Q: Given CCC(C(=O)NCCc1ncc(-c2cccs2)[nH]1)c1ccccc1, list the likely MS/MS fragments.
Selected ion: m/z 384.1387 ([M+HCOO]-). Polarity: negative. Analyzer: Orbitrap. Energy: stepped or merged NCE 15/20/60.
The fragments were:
LARGE (over 30%):
192.0591, 338.1328
MEDIUM (5 to 30%):
162.0248, 163.0326
SMALL (up to 5%):
41.9980
